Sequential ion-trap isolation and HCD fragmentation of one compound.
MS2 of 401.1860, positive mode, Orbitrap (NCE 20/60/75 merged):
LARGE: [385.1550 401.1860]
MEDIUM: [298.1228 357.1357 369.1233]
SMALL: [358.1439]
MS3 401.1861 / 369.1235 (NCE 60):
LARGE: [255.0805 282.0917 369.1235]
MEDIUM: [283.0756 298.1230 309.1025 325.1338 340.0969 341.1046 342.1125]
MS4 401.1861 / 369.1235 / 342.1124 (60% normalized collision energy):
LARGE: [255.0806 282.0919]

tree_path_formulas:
C25H25N2O3+, minus C2H8 gives C23H17N2O3+, minus CHN gives C22H16NO3+
Question: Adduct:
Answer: [M]+
Question: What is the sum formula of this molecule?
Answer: C25H25N2O3+
Question: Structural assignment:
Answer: c1c(N(C)C)ccc2c(-c3ccccc3C(=O)OC)c3ccc(=[N+](C)C)cc-3oc12
Question: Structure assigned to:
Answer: TMRM
